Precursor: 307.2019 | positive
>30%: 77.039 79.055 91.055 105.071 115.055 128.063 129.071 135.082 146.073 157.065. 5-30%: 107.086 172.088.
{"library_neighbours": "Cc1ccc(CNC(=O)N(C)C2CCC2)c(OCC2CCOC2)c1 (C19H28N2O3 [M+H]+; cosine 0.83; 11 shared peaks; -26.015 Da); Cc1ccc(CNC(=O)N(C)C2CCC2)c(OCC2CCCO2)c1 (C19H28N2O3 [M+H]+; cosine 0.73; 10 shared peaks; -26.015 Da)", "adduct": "[M+H]+", "formula": "C17H26N2O3", "smiles": "c1(C)ccc(CNC(=O)N(C)CC)c(OCC2CCOC2)c1", "instrument": "Bruker timsTOF Pro 2", "collision_energy": "60 eV", "ccs": "171.0"}
